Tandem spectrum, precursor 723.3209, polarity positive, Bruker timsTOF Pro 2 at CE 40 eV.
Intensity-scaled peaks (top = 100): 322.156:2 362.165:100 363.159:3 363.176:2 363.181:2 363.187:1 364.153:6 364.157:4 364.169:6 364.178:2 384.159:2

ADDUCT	[2M+H]+
FORMULA	C17H23N5O2S
